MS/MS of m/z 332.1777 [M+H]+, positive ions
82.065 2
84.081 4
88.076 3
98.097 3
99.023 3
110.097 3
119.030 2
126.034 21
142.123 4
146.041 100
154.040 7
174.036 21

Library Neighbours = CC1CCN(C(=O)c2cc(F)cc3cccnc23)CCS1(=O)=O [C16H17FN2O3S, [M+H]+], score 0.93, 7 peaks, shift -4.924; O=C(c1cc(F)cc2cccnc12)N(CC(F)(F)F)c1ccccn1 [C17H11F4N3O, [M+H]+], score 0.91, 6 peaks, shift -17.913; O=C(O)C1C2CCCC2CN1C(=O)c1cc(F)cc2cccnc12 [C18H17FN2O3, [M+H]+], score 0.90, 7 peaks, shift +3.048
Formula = C18H22FN3O2
Fragments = 174.036 C10H5FNO+; 146.041 C9H5FN+; 142.123 C8H16NO+; 126.034 C9H4N+; 88.076 C4H10NO+; 84.081 C5H10N+
Smiles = COCCN1CCC(NC(=O)c2cnc3c(F)cccc3c2)CC1
Instrument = Bruker timsTOF Pro 2
Collision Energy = 60 eV
Ccs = 182.6
